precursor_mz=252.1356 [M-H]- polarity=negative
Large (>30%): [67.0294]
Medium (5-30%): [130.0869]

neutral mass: 253.1426
formula: C12H19N3O3
fragments: 130.0869 C6H12NO2-; 67.0294 C3H3N2-
rdbe: 5
smiles: CCC(C)C(NC(=O)CCn1ccnc1)C(=O)O
instrument: Bruker timsTOF Pro 2
collision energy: 60 eV
ccs: 178.2
